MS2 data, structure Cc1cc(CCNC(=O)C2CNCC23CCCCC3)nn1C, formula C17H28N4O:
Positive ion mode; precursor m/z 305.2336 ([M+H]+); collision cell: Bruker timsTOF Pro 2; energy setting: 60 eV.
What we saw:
77.0397 (41, C6H5+), 79.0552 (44, C6H7+), 80.0504 (34, C5H6N+), 81.0707 (41, C6H9+), 82.0662 (41, C5H8N+), 91.0553 (92, C7H7+), 93.0709 (73, C7H9+), 95.0866 (277, C7H11+), 109.1022 (81, C8H13+), 112.1130 (40, C7H14N+), 123.0924 (999, C7H11N2+), 138.1284 (103, C9H16N+)
CCS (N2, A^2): 177.7
